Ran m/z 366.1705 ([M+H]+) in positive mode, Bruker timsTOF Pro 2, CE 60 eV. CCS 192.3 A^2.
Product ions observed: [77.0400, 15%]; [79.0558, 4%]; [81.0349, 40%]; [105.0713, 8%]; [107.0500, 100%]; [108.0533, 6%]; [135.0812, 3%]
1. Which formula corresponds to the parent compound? C22H23NO4
2. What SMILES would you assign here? Cc1ccc(C)c(OCC(=O)N(Cc2ccc(O)cc2)Cc2ccco2)c1
3. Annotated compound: 2-(2,5-dimethylphenoxy)-N-[(furan-2-yl)methyl]-N-[(4-hydroxyphenyl)methyl]acetamide
